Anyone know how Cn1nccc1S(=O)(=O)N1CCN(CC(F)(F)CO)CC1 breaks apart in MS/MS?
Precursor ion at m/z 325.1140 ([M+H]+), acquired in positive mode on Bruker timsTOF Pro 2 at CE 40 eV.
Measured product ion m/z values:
strong (>30%): 138.074 [C5H10F2NO+] 118.067 99.093 [C5H11N2+]
medium (5-30%): 179.100 [C7H13F2N2O+] 160.102 [C7H13FN2O+] 140.095 [C7H12N2O+] 110.085
weak (<5%): 143.098 [C7H12FN2+]
Ion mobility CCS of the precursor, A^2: 168.1
